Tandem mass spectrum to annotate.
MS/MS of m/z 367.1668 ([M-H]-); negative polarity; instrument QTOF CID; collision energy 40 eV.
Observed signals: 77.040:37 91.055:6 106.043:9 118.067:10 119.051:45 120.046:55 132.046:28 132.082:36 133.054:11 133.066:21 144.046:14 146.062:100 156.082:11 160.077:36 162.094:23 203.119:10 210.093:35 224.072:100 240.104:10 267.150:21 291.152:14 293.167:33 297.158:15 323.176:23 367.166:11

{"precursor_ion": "C21H23N2O4-", "fragments": "293.167 C19H21N2O-; 224.072 C14H10NO2-; 160.077 C10H10NO-; 146.062 C9H8NO-; 132.082 C9H10N-; 120.046 C7H6NO-; 119.051 C8H7O-; 77.040 C6H5-", "formula": "C21H24N2O4", "groups": "carboxylic acid, amide, methoxy, tertiary amine, benzene ring", "smiles": "COc1ccc(CN2CCCN(C(=O)c3cccc(C(=O)O)c3)CC2)cc1"}
